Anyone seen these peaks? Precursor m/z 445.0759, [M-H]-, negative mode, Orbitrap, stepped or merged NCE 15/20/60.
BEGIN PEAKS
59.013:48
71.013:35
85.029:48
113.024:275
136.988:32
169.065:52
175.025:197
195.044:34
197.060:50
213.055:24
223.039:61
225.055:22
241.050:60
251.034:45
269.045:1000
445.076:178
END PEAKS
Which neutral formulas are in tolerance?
C11H19ClF4N4O8 (+0.9 ppm), C10H23Cl2F3N8S2 (+3.5 ppm), C21H18O11 (-3.9 ppm), C19H21Cl2FN2O5 (+4.5 ppm); 185 CHNOPSFCl formulas within 5 ppm
Molecular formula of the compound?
C21H18O11
Natural-product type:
Shikimates and Phenylpropanoids > Flavonoids > Flavones
Propose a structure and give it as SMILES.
O=C(O)C1OC(Oc2cc3oc(-c4ccccc4)cc(=O)c3c(O)c2O)C(O)C(O)C1O
Compound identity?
Baicalin
Where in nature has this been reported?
Scutellaria baicalensis, Scutellaria lateriflora and others
